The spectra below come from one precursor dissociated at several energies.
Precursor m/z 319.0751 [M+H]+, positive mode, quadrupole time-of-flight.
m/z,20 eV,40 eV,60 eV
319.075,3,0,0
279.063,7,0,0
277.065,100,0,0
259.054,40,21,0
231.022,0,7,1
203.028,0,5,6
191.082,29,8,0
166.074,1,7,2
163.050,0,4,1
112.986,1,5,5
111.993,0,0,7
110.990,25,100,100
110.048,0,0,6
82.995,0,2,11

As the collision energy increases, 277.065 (C13H13N2O3S+) gives way to 110.990 (C5H3OS+) as the dominant ion.
1. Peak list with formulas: 277.065 C13H13N2O3S+, 259.054 C13H11N2O2S+, 191.082 C10H11N2O2+, 110.990 C5H3OS+, 82.995 C4H3S+
2. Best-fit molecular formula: C15H14N2O4S
3. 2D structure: CC(=O)Nc1cc2c(cc1NC(=O)c1cccs1)OCCO2
4. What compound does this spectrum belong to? N-(7-acetamido-2,3-dihydro-1,4-benzodioxin-6-yl)thiophene-2-carboxamide
